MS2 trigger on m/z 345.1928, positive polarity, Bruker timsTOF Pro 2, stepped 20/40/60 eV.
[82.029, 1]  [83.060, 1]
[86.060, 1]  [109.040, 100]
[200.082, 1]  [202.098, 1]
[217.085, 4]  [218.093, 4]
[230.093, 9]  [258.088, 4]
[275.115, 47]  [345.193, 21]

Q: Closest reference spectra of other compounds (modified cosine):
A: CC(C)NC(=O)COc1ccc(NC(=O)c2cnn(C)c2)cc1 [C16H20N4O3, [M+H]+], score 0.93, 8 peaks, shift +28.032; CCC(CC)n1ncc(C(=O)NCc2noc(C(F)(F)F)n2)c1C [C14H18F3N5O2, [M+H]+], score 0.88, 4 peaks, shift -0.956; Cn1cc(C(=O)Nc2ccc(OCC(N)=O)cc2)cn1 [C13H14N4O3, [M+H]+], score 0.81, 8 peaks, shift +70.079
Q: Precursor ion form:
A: [M+H]+
Q: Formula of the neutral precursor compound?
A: C18H24N4O3
Q: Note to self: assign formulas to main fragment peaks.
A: 275.115 C13H15N4O3+, 230.093 C12H12N3O2+, 109.040 C5H5N2O+
Q: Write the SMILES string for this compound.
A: CC(C)C(C)NC(=O)COc1ccc(NC(=O)c2cnn(C)c2)cc1
